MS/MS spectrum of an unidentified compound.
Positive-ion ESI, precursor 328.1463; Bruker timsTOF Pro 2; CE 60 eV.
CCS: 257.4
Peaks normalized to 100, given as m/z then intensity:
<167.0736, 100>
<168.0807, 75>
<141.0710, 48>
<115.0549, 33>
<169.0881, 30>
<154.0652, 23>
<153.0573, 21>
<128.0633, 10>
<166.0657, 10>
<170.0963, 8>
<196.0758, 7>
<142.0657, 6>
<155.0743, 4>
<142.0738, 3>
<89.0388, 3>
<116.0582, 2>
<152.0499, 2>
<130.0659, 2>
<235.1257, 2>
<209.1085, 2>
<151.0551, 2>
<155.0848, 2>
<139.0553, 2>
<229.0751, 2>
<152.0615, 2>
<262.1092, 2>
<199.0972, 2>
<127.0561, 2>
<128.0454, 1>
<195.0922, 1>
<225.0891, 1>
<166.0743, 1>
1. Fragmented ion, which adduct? [M+H]+
2. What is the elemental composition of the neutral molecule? C18H18FN3O2
3. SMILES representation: C1C(F)CN(C(=O)c2cncc(-c3cccc(C)c3)c2)C1C(N)=O
